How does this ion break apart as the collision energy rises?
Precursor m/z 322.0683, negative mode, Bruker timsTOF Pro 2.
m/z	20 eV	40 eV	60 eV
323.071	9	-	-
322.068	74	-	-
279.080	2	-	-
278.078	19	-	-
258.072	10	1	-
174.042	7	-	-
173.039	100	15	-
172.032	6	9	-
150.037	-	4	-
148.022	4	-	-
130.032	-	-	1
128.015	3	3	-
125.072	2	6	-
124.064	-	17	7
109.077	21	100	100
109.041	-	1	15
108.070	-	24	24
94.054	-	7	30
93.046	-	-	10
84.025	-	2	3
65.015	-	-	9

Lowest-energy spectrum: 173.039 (C6H9N2O2S-) on top. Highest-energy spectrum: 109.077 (C6H9N2-) on top.
- What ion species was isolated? [M-H]-
- Identify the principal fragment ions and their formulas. 278.078 C10H14F2N3O2S-; 173.039 C6H9N2O2S-; 109.077 C6H9N2-; 108.070 C6H8N2-; 93.046 C5H5N2-
- Provide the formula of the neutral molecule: C11H15F2N3O4S
- Structural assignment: CC(C)c1nc(S(=O)(=O)N2CC(F)(F)CC2C(=O)O)c[nH]1
